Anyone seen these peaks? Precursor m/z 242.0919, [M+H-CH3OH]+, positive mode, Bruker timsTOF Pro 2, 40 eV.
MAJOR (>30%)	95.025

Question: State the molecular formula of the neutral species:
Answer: C14H15N3O3
Question: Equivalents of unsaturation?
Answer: 9
Question: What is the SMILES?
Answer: COC(=O)CCc1cccc(NC(=O)c2cc[nH]n2)c1
